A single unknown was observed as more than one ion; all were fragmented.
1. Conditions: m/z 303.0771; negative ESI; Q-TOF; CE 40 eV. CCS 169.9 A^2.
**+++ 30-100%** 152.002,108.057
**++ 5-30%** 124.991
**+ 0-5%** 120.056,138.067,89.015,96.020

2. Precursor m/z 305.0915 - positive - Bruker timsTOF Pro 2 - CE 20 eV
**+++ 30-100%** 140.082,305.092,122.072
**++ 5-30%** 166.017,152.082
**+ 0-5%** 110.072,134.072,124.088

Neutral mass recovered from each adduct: 304.0844 from 303.0771 as [M-H]-, 304.0842 from 305.0915 as [M+H]+.
{"formula": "C13H13ClN6O", "fragments": "from the [M-H]- precursor, 152.002 C6H3ClN3-, 124.991 C5H2ClN2-, 120.056 C6H6N3-, 108.057 C5H6N3-", "smiles": "N#Cc1nc(NCC2CCOC2c2ncn[nH]2)ccc1Cl"}
